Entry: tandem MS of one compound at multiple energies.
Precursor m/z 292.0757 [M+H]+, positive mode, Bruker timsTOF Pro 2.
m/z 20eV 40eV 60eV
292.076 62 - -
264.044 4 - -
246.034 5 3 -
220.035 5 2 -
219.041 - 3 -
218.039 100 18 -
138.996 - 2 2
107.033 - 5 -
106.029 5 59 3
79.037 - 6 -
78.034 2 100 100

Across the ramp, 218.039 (C10H8N3OS+) is the base peak at the low end and 78.034 (C5H4N+) at the high end.
Q: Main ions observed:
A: 218.039 C10H8N3OS+, 106.029 C6H4NO+, 78.034 C5H4N+
Q: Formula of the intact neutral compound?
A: C13H13N3O3S
Q: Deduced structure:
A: CCOC(=O)Cc1csc(NC(=O)c2ccccn2)n1
